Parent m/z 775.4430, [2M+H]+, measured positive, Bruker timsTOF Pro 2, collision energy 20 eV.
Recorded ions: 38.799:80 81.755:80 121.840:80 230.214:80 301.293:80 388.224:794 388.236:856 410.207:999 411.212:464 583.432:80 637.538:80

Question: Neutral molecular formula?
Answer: C22H25N7
Question: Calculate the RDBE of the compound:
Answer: 14
